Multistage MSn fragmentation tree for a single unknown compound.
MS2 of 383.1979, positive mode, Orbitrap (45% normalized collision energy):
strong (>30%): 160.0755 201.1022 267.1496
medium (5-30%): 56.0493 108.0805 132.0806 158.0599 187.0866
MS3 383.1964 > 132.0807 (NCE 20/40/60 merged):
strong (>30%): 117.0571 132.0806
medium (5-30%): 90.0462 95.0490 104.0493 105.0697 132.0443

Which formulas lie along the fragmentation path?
C22H27N2O4+ -(C13H17NO4)-> C9H10N+
adduct: [M+H]+
formula: C22H26N2O4
np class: Alkaloids; Tryptophan alkaloids
smiles: C=CC1CN2CCC3(C(=O)Nc4ccccc43)C2CC1C(=COC)C(=O)OC
reported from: Uncaria rhynchophylla, Uncaria sinensis, Mitragyna speciosa, Uncaria longiflora, among others
